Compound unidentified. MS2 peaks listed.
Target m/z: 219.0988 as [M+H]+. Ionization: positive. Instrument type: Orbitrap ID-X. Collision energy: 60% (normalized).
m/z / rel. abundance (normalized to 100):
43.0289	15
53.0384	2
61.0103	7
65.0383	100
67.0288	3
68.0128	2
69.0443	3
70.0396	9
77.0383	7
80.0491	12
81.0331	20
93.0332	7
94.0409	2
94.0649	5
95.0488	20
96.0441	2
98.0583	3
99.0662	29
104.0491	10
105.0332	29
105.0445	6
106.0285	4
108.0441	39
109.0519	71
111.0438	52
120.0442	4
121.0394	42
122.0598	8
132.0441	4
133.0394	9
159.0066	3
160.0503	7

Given [M+H]+, one obtains M = 219.0988 - 1.0073 = 218.0915 Da.
The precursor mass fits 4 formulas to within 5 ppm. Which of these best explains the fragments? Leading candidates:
C9H10N6O -0.4 ppm, 89%
C11H13F3O -1.5 ppm, 29%
C9H18N2S2 +1.8 ppm, 28%
C14H12F2 +3.7 ppm, 20%
C11H13F3O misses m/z 121.0394; C9H10N6O gets it as C6H5N2O+.
The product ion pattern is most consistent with C9H10N6O (mass error -0.4 ppm, RDBE 8).
Given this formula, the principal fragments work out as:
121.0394 C6H5N2O+, loss of C3H6N4
105.0445 C6H5N2+, loss of C3H6N4O
99.0662 C3H7N4+, loss of C6H4N2O
95.0488 C6H7O+, loss of C3H4N6
93.0332 C6H5O+, loss of C3H6N6
77.0383 C6H5+, loss of C3H6N6O; phenyl
65.0383 C5H5+, loss of C4H6N6O
Bond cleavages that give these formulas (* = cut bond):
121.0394 *N=Nc1ccc(O)cc1
105.0445 *N=Nc1ccc(*)cc1
99.0662 *c1c(N)n[nH]c1N
95.0488 *c1ccc(O)cc1
Answer: C9H10N6O, Nc1n[nH]c(N)c1N=Nc1ccc(O)cc1
Superclass/class: Phenols / 1-hydroxy-2-unsubstituted benzenoids
